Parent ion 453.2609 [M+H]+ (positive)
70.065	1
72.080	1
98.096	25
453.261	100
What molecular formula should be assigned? C24H32N6O3. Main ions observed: 98.096 C6H12N+. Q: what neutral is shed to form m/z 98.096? C18H21N5O3. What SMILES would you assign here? COc1cc(OC2CCN(C)CC2)ccc1Nc1ncc2c(n1)n(C1CCCC1)c(=O)n2C. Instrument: Orbitrap ID-X. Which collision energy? NCE 20%.
